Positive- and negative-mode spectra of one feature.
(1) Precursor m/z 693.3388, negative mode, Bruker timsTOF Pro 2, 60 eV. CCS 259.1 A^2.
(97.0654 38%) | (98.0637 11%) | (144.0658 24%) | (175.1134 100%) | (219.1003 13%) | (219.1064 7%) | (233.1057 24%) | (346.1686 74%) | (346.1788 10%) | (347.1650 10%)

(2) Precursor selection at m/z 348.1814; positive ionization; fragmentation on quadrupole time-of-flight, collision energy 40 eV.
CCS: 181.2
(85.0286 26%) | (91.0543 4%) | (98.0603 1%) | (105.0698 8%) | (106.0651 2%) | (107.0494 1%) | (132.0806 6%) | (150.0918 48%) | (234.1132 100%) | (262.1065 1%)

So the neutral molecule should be 347.1730 from 693.3388 as [2M-H]-, 347.1741 from 348.1814 as [M+H]+.
Assigned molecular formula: C19H25NO5
Determine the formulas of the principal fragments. from the [2M-H]- precursor, 346.1686 C19H24NO5-; 175.1134 C12H15O-; 144.0658 C6H10NO3-; 97.0654 C6H9O-
Putative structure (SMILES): C1C(CC(=O)O)OCCN1C(=O)C(OC1CCCC1)c1ccccc1
